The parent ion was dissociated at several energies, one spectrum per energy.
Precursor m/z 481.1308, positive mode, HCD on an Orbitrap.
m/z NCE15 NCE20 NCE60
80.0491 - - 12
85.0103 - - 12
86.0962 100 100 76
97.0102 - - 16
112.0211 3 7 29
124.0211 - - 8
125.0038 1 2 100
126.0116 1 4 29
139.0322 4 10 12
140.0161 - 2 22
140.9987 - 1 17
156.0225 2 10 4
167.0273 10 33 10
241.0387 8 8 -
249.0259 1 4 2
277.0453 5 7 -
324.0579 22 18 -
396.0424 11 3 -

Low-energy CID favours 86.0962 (C5H12N+), whereas high-energy CID favours 125.0038 (C4H3N3S+).
{"adduct": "[M]+", "fragments": "396.0424 C14H14N5O5S2+, 324.0579 C12H14N5O2S2+, 167.0273 C7H7N2OS+, 140.0161 C6H6NOS+, 139.0322 C6H7N2S+, 126.0116 C4H4N3S+, 125.0038 C4H3N3S+, 112.0211 C5H6NS+", "formula": "C19H25N6O5S2+", "class": "Lactams / Beta lactams", "smiles": "CON=C(C(=O)NC1C(=O)N2C(C(=O)O)=C(C[N+]3(C)CCCC3)CSC12)c1csc(N)n1", "name": "cefepime"}
